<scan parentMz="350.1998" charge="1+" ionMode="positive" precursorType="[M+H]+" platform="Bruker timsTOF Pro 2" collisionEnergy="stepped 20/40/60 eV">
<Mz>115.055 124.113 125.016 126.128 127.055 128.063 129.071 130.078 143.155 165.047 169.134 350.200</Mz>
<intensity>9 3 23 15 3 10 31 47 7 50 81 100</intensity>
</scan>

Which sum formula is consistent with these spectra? C19H28ClN3O. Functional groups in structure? tertiary amine, urea, benzene ring, aryl chloride. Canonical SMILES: CN1CCCCC(CNC(=O)NC(c2ccc(Cl)cc2)C2CC2)C1.
